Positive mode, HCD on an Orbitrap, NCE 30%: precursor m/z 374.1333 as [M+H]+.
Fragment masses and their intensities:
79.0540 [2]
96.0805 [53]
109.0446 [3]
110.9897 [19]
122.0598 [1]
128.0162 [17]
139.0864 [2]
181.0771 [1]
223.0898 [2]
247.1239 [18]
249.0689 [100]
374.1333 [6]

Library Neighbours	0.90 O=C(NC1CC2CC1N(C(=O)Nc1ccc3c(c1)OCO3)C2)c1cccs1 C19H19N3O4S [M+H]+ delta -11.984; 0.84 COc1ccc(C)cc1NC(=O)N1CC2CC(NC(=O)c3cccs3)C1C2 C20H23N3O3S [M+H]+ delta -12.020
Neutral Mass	373.1260
Formula	C19H20FN3O2S
Diagnostic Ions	109.0446 = fluorobenzyl
Smiles	O=C(NC1CC2CC1N(C(=O)NCc1cccc(F)c1)C2)c1cccs1
Name	N-[(3-FLUOROPHENYL)METHYL]-6-(THIOPHENE-2-AMIDO)-2-AZABICYCLO[2.2.1]HEPTANE-2-CARBOXAMIDE
